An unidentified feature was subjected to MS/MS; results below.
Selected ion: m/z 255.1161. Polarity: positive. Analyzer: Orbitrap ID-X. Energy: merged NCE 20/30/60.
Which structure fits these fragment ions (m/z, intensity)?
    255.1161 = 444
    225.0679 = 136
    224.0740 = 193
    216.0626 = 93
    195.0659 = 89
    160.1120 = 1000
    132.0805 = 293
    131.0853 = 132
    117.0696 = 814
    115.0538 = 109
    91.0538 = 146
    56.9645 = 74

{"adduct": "[M+H]+", "precursor_ion": "C12H19N2O2S+", "neutral_losses": "CH5N (methylamine) to 224.0740", "formula": "C12H18N2O2S", "rdbe": "5", "groups": "sulfonamide; benzene ring", "smiles": "CNS(=O)(=O)N1CCCc2ccccc2CC1"}
